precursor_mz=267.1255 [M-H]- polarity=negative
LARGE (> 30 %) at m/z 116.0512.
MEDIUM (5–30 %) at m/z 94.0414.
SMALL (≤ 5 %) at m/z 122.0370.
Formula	C15H16N4O
Fragments	116.0512 C8H6N-; 94.0414 C4H4N3-
Smiles	O=C(CCc1nnc[nH]1)N1C2CCC1c1ccccc12
Name	1-{11-azatricyclo[6.2.1.0,2,7]undeca-2,4,6-trien-11-yl}-3-(4H-1,2,4-triazol-3-yl)propan-1-one
Instrument	Bruker timsTOF Pro 2
Collision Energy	60 eV
Ccs	164.9
